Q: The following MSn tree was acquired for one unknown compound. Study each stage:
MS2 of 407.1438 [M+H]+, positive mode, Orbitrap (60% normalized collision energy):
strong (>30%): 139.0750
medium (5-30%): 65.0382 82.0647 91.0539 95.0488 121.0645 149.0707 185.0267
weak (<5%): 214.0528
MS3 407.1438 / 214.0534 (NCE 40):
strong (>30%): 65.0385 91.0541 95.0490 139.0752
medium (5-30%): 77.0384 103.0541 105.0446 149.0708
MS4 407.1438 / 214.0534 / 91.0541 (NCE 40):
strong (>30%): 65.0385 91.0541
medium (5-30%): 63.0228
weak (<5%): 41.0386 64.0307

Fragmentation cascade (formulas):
C20H24FN2O4S+, minus C11H12FNO gives C9H12NO3S+, minus C2H5NO3S gives C7H7+
Which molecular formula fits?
C20H23FN2O4S
Which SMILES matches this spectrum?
CCOc1cccc(S(=O)(=O)N2CCC(C(=O)Nc3ccc(F)cc3)CC2)c1
